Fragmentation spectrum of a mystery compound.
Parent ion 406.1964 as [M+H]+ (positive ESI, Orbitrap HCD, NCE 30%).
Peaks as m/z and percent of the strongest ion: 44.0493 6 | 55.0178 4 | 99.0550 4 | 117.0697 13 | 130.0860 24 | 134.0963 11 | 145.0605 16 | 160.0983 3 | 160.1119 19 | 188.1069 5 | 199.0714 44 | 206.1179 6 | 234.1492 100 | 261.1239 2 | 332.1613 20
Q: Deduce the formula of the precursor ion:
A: C20H28N3O6+
Q: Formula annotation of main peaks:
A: 332.1613 C17H22N3O4+; 234.1492 C14H20NO2+; 199.0714 C8H11N2O4+; 160.1119 C11H14N+; 145.0605 C5H9N2O3+; 134.0963 C9H12N+; 130.0860 C6H12NO2+; 117.0697 C9H9+
Q: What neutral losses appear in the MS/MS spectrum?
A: C3H6O2 (C3H6O2 (methyl acetate or propionic acid)) to 332.1613
Q: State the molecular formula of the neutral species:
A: C20H27N3O6
Q: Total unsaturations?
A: 9
Q: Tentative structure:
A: CCOC(=O)C(CCc1ccccc1)NC(C)C(=O)N1C(=O)N(C)CC1C(=O)O
Q: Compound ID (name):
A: imidapril
